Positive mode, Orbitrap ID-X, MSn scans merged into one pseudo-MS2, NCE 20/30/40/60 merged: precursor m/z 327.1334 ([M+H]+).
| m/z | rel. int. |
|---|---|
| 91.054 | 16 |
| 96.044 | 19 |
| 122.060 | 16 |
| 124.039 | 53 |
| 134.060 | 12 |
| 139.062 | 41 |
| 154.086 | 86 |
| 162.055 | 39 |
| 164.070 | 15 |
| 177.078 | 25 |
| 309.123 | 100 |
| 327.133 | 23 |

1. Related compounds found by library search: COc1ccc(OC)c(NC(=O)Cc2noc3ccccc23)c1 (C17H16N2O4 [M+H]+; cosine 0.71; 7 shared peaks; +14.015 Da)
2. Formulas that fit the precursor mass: C18H18N2O4 (-1.6 ppm), C12H27N2O2PS2 (+3.0 ppm), C8H20Cl2N10 (+3.6 ppm), C11H18N8O2S (-3.7 ppm), C12H24Cl2N4O2 (-4.6 ppm); 27 CHNOPSFCl formulas within 5 ppm
3. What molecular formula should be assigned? C18H18N2O4
4. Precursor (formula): C18H19N2O4+
5. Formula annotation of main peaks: 309.123 C18H17N2O3+, 177.078 C10H11NO2+, 162.055 C9H8NO2+, 154.086 C8H12NO2+, 139.062 C7H9NO2+
